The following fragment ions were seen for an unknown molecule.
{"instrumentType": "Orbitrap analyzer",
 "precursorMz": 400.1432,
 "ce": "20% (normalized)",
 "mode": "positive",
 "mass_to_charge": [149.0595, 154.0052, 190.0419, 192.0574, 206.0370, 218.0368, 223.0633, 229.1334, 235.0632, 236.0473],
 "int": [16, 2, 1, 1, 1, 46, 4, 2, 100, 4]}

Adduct [M+H]+ -> M = 400.1432 - 1.0073 = 399.1359 Da
Elemental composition C21H22ClN3O3 (+2.4 ppm, RDBE 12), picked from 68 formulas within 5 ppm.
Reading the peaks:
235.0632 C12H12ClN2O+, loss of C9H11NO2
223.0633 C11H12ClN2O+, loss of C10H11NO2
218.0368 C12H9ClNO+, loss of C9H14N2O2
149.0595 C9H9O2+, loss of C12H14ClN3O
Substructure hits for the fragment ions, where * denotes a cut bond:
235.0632 *CCC1(CC*)NC(=O)c2cccc(Cl)c2N1
149.0595 *C(=O)c1ccc(OCC)cc1
Answer: 8'-CHLORO-1-(4-ETHOXYBENZOYL)-3',4'-DIHYDRO-1'H-SPIRO[PIPERIDINE-4,2'-QUINAZOLIN]-4'-ONE; C21H22ClN3O3; c1(OCC)ccc(C(=O)N2CCC3(CC2)NC(=O)c2cccc(Cl)c2N3)cc1
